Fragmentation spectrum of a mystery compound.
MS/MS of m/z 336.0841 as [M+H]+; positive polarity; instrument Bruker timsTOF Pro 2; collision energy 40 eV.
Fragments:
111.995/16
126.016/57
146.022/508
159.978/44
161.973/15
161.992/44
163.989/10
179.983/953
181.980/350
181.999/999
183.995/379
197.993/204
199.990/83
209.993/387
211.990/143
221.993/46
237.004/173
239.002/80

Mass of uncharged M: 335.0761. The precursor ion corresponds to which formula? C12H14ClF3N5O+. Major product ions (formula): 181.999 C6H4ClF3N+; 179.983 C6H2ClF3N+; 146.022 C6H3F3N+. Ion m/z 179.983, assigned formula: C6H2ClF3N+. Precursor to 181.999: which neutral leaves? C6H10N4O. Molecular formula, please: C12H13ClF3N5O. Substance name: 1-[(1-butyl-1H-1,2,3,4-tetrazol-5-yl)methyl]-3-chloro-5-(trifluoromethyl)-1,2-dihydropyridin-2-one. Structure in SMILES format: CCCCn1nnnc1Cn1cc(C(F)(F)F)cc(Cl)c1=O.
